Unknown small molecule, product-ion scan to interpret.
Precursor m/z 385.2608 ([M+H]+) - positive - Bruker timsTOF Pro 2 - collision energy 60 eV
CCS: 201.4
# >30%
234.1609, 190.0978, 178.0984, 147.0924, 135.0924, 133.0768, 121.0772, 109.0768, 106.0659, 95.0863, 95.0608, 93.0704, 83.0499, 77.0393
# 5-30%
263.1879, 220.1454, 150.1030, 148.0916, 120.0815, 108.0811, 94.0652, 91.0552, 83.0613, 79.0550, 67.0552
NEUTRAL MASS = 384.2525
PRECURSOR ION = C22H33N4O2+
FRAGMENTS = 147.0924 C9H11N2+, 135.0924 C8H11N2+, 133.0768 C8H9N2+, 95.0863 C7H11+, 83.0499 C5H7O+
FORMULA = C22H32N4O2
RDBE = 9
GROUPS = amide; pyrrolidine; imidazole
SMILES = Cn1cncc1C1CN(C(=O)C(C2CC2)C2CC2)CC1CNC(=O)C1(C)CC1
